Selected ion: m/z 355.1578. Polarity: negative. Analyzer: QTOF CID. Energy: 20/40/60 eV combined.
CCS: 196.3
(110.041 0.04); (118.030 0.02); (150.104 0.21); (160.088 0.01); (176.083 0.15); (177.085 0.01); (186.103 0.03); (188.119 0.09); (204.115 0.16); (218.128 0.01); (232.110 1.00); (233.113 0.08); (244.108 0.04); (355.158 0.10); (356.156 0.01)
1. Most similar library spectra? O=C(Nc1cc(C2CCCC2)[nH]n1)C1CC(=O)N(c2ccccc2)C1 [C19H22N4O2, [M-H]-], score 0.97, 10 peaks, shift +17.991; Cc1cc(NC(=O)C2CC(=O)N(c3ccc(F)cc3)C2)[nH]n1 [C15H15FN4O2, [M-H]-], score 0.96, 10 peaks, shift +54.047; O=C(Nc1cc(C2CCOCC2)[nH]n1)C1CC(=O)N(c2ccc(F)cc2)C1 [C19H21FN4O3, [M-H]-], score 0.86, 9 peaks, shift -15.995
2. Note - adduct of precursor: [M-H]-
3. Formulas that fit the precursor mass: C19H21FN4O2 (+0.6 ppm), C12H21FN10S (-1.3 ppm), C18H28O5S (-1.9 ppm); 59 CHNOPSFCl formulas within 10 ppm
4. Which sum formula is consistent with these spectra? C19H21FN4O2
5. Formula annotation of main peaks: 232.110 C12H14N3O2-; 204.115 C11H14N3O-; 188.119 C11H14N3-; 176.083 C9H10N3O-; 150.104 C8H12N3-
6. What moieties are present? amide; lactam; benzene ring; pyrazole; aryl fluoride
7. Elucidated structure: O=C(Nc1cc(C2CCCC2)[nH]n1)C1CC(=O)N(c2ccccc2F)C1
